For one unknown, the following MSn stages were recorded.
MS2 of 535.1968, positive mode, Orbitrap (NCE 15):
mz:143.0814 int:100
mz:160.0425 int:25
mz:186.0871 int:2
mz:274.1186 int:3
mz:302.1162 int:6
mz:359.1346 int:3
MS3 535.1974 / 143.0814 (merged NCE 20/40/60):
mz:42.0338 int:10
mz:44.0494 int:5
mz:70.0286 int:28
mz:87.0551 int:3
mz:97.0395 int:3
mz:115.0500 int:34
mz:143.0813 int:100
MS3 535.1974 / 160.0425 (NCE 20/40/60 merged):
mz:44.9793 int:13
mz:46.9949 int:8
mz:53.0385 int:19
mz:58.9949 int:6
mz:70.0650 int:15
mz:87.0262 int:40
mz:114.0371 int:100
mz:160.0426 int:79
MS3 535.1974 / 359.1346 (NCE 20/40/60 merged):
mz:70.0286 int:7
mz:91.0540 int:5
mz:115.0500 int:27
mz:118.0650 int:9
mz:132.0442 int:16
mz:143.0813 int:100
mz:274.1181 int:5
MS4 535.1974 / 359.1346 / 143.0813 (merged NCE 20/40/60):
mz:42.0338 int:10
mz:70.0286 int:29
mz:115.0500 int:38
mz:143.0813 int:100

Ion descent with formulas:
C23H31N6O7S+, minus C17H20N4O5S gives C6H11N2O2+
C23H31N6O7S+, minus C17H21N5O5 gives C6H10NO2S+
{"adduct": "[M+NH4]+", "formula": "C23H27N5O7S", "class": "Carboxylic acids and derivatives / Amino acids, peptides, and analogues", "smiles": "CCN1CCN(C(=O)NC(C(=O)NC2C(=O)N3C2SC(C)(C)C3C(=O)O)c2ccccc2)C(=O)C1=O", "name": "piperacillin"}
